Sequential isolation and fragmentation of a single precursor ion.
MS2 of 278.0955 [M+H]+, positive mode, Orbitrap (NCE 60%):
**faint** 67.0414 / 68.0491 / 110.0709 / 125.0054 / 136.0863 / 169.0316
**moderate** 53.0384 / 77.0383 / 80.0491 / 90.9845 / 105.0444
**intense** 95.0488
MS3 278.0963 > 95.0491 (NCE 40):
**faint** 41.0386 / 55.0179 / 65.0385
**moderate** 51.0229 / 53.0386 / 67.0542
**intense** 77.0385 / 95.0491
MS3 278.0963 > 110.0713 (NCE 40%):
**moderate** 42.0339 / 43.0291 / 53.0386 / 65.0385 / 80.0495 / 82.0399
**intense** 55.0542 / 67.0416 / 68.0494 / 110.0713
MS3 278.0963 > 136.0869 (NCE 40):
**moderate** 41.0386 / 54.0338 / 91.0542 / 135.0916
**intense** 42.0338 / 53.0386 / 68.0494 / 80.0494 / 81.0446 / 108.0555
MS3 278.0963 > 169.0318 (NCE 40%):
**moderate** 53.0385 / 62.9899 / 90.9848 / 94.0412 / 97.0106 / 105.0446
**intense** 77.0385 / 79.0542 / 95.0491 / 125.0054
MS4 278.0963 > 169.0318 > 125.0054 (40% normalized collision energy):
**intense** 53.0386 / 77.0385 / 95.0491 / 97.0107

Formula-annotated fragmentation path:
C13H16N3O2S+ -(C8H8O2S)-> C5H8N3+
C13H16N3O2S+ -(C6H6O2S)-> C7H10N3+
C13H16N3O2S+ -(C5H7N3)-> C8H9O2S+ -(C2H4O)-> C6H5OS+
Molecular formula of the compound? C13H15N3O2S
Assigned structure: O=S(=O)(CCn1cc(C2CC2)nn1)c1ccccc1
Library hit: 1-[2-(benzenesulfonyl)ethyl]-4-cyclopropyl-1H-1,2,3-triazole
